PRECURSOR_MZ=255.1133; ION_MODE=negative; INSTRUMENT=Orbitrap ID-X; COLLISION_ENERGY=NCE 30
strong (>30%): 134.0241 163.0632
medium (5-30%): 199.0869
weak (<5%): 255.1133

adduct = [M-H]-
neutral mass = 256.1212
formula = C15H16N2O2
smiles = CCC(=O)Nc1cccc(OCc2cccnc2)c1
